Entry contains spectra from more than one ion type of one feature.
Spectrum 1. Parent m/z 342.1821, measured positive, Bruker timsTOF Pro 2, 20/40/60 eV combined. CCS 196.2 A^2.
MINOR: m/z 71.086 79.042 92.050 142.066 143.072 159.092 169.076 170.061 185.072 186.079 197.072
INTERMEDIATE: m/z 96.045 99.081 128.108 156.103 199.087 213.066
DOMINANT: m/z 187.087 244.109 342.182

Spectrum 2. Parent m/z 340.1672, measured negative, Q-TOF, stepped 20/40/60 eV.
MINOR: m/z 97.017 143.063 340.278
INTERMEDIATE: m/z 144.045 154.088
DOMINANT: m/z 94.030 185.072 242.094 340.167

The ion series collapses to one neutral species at 341.1748 from 342.1821 as [M+H]+; 341.1745 from 340.1672 as [M-H]-.
{"formula": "C19H23N3O3", "fragments": "from the [M+H]+ precursor, 244.109 C13H14N3O2+; 199.087 C12H11N2O+; 187.087 C11H11N2O+; 156.103 C8H14NO2+; 99.081 C6H11O+", "smiles": "c1cc(NC(=O)CNC(=O)CC(C)(C)C)cc(Oc2ccncc2)c1"}
